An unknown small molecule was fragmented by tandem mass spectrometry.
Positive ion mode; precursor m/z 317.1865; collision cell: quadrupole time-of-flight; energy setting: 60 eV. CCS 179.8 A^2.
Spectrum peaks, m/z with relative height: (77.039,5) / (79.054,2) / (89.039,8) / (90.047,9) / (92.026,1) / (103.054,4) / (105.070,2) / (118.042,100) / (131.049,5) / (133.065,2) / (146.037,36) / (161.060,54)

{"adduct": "[M+H]+", "formula": "C18H24N2O3", "smiles": "C1C(C(=O)N(C)C)CCCN1Cc1cc2cc(OC)ccc2o1"}
